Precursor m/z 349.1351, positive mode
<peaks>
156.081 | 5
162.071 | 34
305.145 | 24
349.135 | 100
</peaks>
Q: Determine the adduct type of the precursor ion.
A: [M+H]+
Q: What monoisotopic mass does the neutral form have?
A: 348.1274
Q: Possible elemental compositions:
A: C14H22F5O2P (+0.2 ppm), C22H21O2P (-0.3 ppm), C21H17FN2O2 (+1.2 ppm), C15H23Cl2FN4 (-1.6 ppm), C16H18ClFN6 (+3.7 ppm); 45 CHNOPSFCl formulas within 5 ppm
Q: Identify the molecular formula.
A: C21H17FN2O2
Q: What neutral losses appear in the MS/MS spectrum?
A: CO2 (carbon dioxide) to 305.145
Q: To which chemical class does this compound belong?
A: Indoles and derivatives / Indolyl carboxylic acids and derivatives
Q: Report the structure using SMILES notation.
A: Cc1c(Cc2ccc3ccccc3n2)c2cc(F)ccc2n1CC(=O)O
Q: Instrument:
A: Orbitrap ID-X
Q: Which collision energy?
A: NCE 20
